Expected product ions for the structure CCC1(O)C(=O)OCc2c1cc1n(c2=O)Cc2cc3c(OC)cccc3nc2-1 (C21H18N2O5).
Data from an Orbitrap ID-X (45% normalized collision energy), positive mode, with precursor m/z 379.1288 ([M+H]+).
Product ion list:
379.1289/50 (C21H19N2O5+),335.1391/999 (C20H19N2O3+),320.1157/321 (C19H16N2O3+),307.1444/128 (C19H19N2O2+),292.1208/49 (C18H16N2O2+),279.1129/202 (C17H15N2O2+),278.1053/171 (C17H14N2O2+),264.0896/73 (C16H12N2O2+),251.1175/80 (C16H15N2O+),250.1099/243 (C16H14N2O+),235.0867/48 (C15H11N2O+),198.0785/114.
